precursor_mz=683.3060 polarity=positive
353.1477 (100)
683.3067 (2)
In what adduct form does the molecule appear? [2M+Na]+. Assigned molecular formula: C18H22N2O4. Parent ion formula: C36H44N4NaO8+. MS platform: Bruker timsTOF Pro 2. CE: stepped 20/40/60 eV. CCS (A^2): 246.5.
